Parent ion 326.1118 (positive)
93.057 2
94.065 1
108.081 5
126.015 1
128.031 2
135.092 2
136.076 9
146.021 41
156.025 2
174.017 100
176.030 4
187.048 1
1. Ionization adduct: [M+H]+
2. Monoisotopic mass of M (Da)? 325.1038
3. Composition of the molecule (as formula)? C15H14F3N3O2
4. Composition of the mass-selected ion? C15H15F3N3O2+
5. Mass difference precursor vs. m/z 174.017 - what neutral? C8H12N2O
6. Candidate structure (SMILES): Cc1cc(C2CCCN2C(=O)c2ccc(C(F)(F)F)nc2)on1
7. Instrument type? Bruker timsTOF Pro 2
8. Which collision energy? 40 eV
9. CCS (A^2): 167.0
